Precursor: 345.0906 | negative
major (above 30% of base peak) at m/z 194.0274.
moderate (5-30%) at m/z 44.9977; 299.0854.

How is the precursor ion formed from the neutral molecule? [M+HCOO]-
What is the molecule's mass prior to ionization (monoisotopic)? 300.0932
Determine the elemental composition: C16H16N2O2S
Assign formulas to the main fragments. 299.0854 C16H15N2O2S-, 194.0274 C9H8NO2S-
Which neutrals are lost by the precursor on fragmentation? CH2O2 (formic acid from the adduct) to 299.0854
What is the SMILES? O=C(NCc1cccs1)C1CC(=O)N(c2ccccc2)C1
Instrument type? Orbitrap ID-X
CE: 15% (normalized)
